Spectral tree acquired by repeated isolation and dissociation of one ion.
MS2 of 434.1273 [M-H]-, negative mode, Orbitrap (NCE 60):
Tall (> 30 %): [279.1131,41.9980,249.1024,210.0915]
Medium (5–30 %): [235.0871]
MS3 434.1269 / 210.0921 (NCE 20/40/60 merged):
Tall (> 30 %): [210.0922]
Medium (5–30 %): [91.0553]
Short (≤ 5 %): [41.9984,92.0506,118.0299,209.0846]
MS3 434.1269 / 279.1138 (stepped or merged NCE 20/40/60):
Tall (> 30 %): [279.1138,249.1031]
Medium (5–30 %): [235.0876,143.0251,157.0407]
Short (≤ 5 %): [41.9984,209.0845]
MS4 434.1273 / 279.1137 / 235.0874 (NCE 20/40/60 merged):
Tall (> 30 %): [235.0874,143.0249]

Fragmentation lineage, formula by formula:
C24H21ClN3O3-, minus C10H9ClN2O2 gives C14H12NO-
C24H21ClN3O3-, minus C7H6ClNO gives C17H15N2O2-, minus C2H4O gives C15H11N2O-
Molecular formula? C24H22ClN3O3. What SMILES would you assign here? Cc1ccc(C(=O)Nc2ccc(C(=O)NCCNC(=O)c3ccccc3Cl)cc2)cc1.
